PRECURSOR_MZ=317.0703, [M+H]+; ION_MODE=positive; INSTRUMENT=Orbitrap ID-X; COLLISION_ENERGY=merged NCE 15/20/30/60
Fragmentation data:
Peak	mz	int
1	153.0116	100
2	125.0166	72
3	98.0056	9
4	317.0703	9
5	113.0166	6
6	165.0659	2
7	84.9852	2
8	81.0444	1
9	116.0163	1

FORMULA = C14H12N4O3S
SMILES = O=C(CSc1ncccn1)NN=Cc1ccc2c(c1)OCO2
